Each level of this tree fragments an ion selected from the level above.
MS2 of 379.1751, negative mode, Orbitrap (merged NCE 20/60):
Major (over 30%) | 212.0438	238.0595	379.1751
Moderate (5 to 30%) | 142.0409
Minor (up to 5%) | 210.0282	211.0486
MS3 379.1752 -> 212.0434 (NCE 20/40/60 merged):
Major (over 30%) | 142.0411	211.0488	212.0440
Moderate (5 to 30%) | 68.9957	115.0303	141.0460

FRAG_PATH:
C19H22F3N4O- -(C10H17NO)-> C9H5F3N3-
Question: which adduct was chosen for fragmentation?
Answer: [M-H]-
Question: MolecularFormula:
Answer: C19H23F3N4O
Question: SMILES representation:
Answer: FC(F)(F)c1nc(NC2CCN(CC3CCCO3)CC2)c2ccccc2n1
